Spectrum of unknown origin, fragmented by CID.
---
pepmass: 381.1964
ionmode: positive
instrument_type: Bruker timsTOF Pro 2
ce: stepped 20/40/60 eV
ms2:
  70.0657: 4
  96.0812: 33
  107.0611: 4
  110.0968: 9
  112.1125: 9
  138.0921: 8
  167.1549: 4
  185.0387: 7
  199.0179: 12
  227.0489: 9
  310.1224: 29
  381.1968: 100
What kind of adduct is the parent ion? [M+H]+. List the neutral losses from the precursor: C4H9N (pyrrolidine) to 310.1224. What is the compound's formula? C18H28N4O3S. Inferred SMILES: C1CCCN1C1CCN(CCC(=O)Nc2cccc(S(N)(=O)=O)c2)CC1.
